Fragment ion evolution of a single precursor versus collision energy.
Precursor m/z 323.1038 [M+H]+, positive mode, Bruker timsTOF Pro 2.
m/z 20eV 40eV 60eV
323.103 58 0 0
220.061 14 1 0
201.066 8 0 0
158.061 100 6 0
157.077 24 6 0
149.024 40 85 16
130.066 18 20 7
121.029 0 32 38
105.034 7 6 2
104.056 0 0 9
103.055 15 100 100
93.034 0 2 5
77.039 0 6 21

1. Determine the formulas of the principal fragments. 158.061 C10H8NO+; 157.077 C10H9N2+; 149.024 C8H5O3+; 130.066 C9H8N+; 121.029 C7H5O2+; 77.039 C6H5+
2. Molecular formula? C18H14N2O4
3. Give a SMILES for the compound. O=C(O)c1cccc(C(=O)NCc2coc(-c3ccccc3)n2)c1
4. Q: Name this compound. 3-{[(2-phenyl-1,3-oxazol-4-yl)methyl]carbamoyl}benzoic acid
